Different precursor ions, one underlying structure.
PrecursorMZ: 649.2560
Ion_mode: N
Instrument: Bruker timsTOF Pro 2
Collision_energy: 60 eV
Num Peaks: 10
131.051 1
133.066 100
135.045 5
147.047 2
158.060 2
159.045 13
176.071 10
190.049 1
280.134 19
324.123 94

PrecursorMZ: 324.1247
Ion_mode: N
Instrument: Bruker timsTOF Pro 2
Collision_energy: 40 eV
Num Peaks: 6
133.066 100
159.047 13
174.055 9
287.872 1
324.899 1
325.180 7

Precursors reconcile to 325.1316 from 649.2560 as [2M-H]-, 325.1320 from 324.1247 as [M-H]-.
{"formula": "C19H19NO4", "fragments": "from the [2M-H]- precursor, 324.123 C19H18NO4-, 280.134 C18H18NO2-, 176.071 C10H10NO2-, 159.045 C10H7O2-, 133.066 C9H9O-", "smiles": "O=C(O)c1ccc(CCNC(=O)C2CCOc3ccccc32)cc1", "name": "4-{2-[(3,4-dihydro-2H-1-benzopyran-4-yl)formamido]ethyl}benzoic acid"}
